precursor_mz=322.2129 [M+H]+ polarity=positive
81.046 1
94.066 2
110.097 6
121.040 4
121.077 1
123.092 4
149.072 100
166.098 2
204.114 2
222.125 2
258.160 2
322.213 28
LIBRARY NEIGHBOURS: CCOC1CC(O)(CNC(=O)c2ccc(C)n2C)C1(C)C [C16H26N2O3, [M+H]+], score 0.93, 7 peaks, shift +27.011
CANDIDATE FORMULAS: C17H27N3O3 (+1.2 ppm), C15H32NO4P (-4.0 ppm), C11H28N7O2P (+4.4 ppm); 15 CHNOPSFCl formulas within 10 ppm
FORMULA: C17H27N3O3
FRAGMENTS: 149.072 C8H9N2O+; 123.092 C7H11N2+; 110.097 C7H12N+
RDBE: 6
SMILES: CCOC1CC(O)(CNC(=O)c2cnn3c2CCCC3)C1(C)C
INSTRUMENT: Bruker timsTOF Pro 2
COLLISION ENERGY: 20/40/60 eV combined
CCS: 262.4
